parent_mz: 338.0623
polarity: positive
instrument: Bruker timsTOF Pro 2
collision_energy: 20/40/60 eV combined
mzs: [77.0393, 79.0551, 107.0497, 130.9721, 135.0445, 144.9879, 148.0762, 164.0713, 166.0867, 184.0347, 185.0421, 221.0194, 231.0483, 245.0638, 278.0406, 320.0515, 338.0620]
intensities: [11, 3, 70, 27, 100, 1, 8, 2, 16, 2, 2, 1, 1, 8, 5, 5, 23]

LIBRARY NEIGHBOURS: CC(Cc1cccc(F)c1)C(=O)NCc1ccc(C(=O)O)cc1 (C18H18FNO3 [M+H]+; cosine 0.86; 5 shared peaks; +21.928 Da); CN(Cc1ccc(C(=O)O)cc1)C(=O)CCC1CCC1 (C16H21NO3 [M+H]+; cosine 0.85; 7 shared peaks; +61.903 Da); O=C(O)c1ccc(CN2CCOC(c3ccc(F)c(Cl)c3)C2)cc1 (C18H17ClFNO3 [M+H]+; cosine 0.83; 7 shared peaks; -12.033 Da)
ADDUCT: [M+H]+
FORMULA: C16H16ClNO3S
GROUPS: carboxylic acid, amide, benzene ring, thiophene, aryl chloride
SMILES: c1(CN(C)C(=O)CCc2ccc(Cl)s2)ccc(C(=O)O)cc1
